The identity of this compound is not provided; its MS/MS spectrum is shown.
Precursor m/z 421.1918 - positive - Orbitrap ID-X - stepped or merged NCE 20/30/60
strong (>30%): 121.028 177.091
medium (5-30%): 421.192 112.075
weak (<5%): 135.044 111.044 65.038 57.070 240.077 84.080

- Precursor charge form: [M+H]+
- Which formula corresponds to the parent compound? C20H28N4O4S
- Top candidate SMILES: CCCCOc1ccc(C(=O)N2CCCN(S(=O)(=O)c3cn(C)cn3)CC2)cc1
